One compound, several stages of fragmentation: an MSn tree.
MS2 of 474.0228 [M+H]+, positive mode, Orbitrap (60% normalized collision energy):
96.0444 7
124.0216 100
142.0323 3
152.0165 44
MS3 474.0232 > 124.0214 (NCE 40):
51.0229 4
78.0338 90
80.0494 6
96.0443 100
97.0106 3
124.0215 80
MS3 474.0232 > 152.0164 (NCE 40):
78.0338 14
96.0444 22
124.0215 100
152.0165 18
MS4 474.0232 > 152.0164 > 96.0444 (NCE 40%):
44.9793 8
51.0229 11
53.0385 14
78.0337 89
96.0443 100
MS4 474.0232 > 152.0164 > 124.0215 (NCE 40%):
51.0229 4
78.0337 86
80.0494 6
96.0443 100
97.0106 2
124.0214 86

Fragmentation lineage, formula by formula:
C19H17BrN5O3S+ -(C13H11BrN4O3)-> C6H6NS+
C19H17BrN5O3S+ -(C12H11BrN4O2)-> C7H6NOS+ -(C2S)-> C5H6NO+
C19H17BrN5O3S+ -(C12H11BrN4O2)-> C7H6NOS+ -(CO)-> C6H6NS+
FORMULA	C19H16BrN5O3S
SMILES	Cn1ncc(Br)c1C(=O)Oc1cccc(C=NNC(=O)CSc2ccccn2)c1
